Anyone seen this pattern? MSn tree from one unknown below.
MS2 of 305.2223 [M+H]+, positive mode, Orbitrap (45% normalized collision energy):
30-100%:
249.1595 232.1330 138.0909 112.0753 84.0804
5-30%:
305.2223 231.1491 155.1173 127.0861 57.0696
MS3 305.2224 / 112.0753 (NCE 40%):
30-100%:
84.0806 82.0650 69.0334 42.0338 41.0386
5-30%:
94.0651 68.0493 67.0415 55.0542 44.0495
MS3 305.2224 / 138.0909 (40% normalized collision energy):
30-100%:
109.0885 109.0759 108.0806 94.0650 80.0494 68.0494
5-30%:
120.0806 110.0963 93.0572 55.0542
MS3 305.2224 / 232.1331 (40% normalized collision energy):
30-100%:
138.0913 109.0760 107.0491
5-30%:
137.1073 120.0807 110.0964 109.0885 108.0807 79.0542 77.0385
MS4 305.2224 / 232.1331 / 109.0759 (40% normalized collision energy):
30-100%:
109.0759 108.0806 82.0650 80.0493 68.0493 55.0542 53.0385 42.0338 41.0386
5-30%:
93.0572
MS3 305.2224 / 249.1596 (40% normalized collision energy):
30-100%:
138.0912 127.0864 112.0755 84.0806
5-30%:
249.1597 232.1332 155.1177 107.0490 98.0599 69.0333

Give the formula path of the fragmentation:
C18H29N2O2+, minus C12H19NO gives C6H10NO+
C18H29N2O2+, minus C10H17NO gives C8H12NO+
C18H29N2O2+, minus C4H11N gives C14H18NO2+
C18H29N2O2+, minus C4H8 gives C14H21N2O2+
Formula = C18H28N2O2
Smiles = CC(C)(C)NC(=O)C1CCN(CCCOc2ccccc2)C1
